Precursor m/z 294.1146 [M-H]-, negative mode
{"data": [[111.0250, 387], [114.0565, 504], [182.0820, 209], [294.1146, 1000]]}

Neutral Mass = 295.1220
Candidate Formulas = C15H18FNO4 (-0.4 ppm), C8H15F2N7O3 (+4.9 ppm), C13H23F2NS2 (-7.2 ppm), C13H17F4NO2 (+7.9 ppm); 26 CHNOPSFCl formulas within 10 ppm
Formula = C15H18FNO4
Fragments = 182.0820 C9H12NO3-; 114.0565 C5H8NO2-; 111.0250 C6H4FO-
Smiles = C(COc1ccc(F)cc1)CC(=O)N1CCC(C(=O)O)C1
Instrument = Bruker timsTOF Pro 2
Collision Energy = 20 eV
Ccs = 168.3
